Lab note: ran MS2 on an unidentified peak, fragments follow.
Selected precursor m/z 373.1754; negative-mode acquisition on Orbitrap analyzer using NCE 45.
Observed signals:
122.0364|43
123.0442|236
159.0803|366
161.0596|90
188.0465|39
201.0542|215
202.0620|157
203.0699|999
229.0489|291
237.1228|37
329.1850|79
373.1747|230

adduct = [M-H]-
formula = C20H26N2O5
smiles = Cc1c(CC(=O)NCCCN2CCOCC2)c(=O)oc2c(C)c(O)ccc12
